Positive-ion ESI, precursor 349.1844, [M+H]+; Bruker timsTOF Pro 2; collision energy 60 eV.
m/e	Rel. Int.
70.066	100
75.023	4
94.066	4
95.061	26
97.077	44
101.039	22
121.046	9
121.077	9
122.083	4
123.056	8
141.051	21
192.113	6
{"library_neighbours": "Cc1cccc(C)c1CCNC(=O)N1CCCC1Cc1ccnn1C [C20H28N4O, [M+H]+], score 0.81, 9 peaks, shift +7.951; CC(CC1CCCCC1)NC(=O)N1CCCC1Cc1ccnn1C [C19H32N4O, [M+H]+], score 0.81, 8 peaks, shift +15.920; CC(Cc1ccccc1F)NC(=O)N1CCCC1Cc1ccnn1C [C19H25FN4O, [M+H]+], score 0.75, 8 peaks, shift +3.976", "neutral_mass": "348.1762", "formula": "C18H22F2N4O", "precursor_ion": "C18H23F2N4O+", "fragments": "192.113 C10H14N3O+; 141.051 C8H7F2+; 123.056 C6H7N2O+; 122.083 C7H10N2+; 101.039 C8H5+; 97.077 C5H9N2+; 75.023 C6H3+; 70.066 C4H8N+", "rdbe": "9", "smiles": "CC(NC(=O)N1CCCC1Cc1ccnn1C)c1cccc(F)c1F"}
